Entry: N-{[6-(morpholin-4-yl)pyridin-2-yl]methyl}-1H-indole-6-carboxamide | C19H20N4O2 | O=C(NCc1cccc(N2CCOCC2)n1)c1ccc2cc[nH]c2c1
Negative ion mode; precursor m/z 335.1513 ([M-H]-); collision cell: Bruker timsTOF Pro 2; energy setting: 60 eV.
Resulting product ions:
**STRONG (above 30% of base peak)** 114.036, 115.043, 116.051
**WEAK (below 5%)** 141.046
